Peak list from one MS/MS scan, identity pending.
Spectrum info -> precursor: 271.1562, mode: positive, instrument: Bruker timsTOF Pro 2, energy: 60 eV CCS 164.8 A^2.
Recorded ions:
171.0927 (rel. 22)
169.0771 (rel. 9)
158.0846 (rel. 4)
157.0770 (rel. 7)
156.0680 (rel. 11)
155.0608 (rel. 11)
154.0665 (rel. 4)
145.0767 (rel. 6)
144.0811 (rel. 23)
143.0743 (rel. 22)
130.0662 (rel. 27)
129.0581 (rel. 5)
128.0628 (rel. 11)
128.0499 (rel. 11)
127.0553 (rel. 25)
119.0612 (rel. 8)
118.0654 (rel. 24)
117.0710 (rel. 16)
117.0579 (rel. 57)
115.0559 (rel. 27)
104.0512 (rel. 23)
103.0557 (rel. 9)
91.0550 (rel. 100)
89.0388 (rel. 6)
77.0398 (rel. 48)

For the [M+H]+ case the neutral comes to 271.1562 - 1.0073 = 270.1489 Da.
Mass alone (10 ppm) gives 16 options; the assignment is C15H18N4O, error +3.2 ppm, RDBE 9.
The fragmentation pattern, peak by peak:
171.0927 C11H11N2+, loss of C4H8N2O
169.0771 C11H9N2+, loss of C4H10N2O
157.0770 C10H9N2+, loss of C5H10N2O
156.0680 C10H8N2+, loss of C5H11N2O
155.0608 C10H7N2+, loss of C5H12N2O
154.0665 C11H8N+, loss of C4H11N3O
145.0767 C9H9N2+, loss of C6H10N2O
128.0499 C9H6N+, loss of C6H13N3O
77.0398 C6H5+, loss of C9H14N4O; phenyl
Fragments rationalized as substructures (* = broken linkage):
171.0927 *CCc1ccn(-c2ccccc2)n1
169.0771 *CCc1ccn(-c2ccccc2)n1
157.0770 *Cc1ccn(-c2ccccc2)n1
156.0680 *Cc1ccn(-c2ccccc2)n1
We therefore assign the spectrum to O=C(NCCc1ccn(-c2ccccc2)n1)NC1CC1, a compound of formula C15H18N4O.
